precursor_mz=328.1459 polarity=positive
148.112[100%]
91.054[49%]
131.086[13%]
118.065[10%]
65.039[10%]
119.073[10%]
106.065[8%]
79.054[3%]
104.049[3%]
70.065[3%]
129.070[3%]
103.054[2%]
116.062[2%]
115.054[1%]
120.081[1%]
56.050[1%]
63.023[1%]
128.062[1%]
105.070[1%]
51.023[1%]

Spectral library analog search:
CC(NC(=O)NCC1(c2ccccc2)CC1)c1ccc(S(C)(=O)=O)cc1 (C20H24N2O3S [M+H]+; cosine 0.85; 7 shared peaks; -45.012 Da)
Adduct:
[M+H]+
State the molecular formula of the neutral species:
C18H18FN3O2
Determine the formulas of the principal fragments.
148.112 C10H14N+; 131.086 C10H11+; 91.054 C7H7+
Resolved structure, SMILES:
NC(=O)c1cc(NC(=O)NC2(Cc3ccccc3)CC2)ccc1F
Which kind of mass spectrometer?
Orbitrap ID-X, MSn scans merged into one pseudo-MS2
CE:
stepped or merged NCE 15/20/40/60
